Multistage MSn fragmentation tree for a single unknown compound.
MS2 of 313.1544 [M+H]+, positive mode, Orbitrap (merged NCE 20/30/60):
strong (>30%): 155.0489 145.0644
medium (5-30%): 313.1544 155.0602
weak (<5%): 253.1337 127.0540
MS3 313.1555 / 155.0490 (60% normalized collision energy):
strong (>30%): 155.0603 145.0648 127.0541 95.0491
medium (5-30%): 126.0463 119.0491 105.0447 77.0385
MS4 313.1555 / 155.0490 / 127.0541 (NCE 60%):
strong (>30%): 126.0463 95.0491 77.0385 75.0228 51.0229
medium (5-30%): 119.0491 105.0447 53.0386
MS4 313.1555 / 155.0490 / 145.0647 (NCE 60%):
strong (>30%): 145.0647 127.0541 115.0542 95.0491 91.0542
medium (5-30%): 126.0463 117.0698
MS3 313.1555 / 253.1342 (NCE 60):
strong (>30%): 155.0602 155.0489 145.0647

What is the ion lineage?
C18H21N2O3+, minus C7H14N2O2 gives C11H7O+, minus CO gives C10H7+
C18H21N2O3+, minus C2H4O2 gives C16H17N2O+
Formula: C18H20N2O3
Smiles: O=C(O)CCN1CCN(C(=O)c2cccc3ccccc23)CC1
